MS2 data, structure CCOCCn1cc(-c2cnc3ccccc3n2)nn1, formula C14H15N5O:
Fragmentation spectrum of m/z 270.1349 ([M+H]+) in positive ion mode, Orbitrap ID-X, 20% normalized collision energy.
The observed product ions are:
45.0335 35
73.0647 20
142.1226 4
143.0605 3
169.0634 4
170.0714 47
183.0792 3
196.0871 11
213.0899 18
214.0978 6
242.1292 11
270.1351 100
